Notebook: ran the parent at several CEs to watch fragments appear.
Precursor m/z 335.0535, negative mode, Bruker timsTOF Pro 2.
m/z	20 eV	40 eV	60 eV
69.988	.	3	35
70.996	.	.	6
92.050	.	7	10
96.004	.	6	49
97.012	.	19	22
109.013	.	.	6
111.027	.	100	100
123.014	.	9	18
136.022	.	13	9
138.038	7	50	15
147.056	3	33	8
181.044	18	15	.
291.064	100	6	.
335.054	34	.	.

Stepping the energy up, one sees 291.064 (C14H15N2OS2-) lose its lead to 111.027 (C6H7S-).
Question: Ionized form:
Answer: [M-H]-
Question: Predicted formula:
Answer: C15H16N2O3S2
Question: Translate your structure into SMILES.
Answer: O=C(O)C1CCC(=O)N(CCc2cccs2)C1c1cscn1
Question: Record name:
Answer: 6-oxo-2-(1,3-thiazol-4-yl)-1-[2-(thiophen-2-yl)ethyl]piperidine-3-carboxylic acid
